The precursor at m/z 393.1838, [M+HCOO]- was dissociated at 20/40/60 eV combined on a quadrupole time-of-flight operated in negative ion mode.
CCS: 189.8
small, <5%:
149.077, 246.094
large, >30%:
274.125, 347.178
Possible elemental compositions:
C19H25FN2O3 (+1.9 ppm), C9H26F2N8O2S (-3.3 ppm), C13H27F3N2O5 (-4.6 ppm), C12H22F2N8O2 (+6.4 ppm), C17H33O3PS (-9.2 ppm); 41 CHNOPSFCl formulas within 10 ppm
Proposed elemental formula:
C19H25FN2O3
What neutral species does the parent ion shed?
CH2O2 (formic acid from the adduct) to 347.178
RDBE:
8
Structure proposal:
C1CCC1(C(=O)N1CCCC(O)(CC(=O)NC)C1)c1cccc(F)c1
